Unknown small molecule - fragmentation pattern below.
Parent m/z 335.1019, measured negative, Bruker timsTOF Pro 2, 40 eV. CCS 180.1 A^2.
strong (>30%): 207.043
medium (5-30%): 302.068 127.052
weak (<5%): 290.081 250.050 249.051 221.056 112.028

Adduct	[M-H]-
Neutral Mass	336.1086
Precursor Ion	C17H14F3N2O2-
Fragments	302.068 C16H9F3N2O-; 207.043 C12H6F3-; 127.052 C5H7N2O2-
Formula	C17H15F3N2O2
Rdbe	10
Groups	amide, benzene ring, aryl fluoride
Name	2-methyl-2-({3',4',5'-trifluoro-[1,1'-biphenyl]-4-yl}formamido)propanamide
Smiles	c1c(-c2ccc(C(=O)NC(C)(C)C(N)=O)cc2)cc(F)c(F)c1F
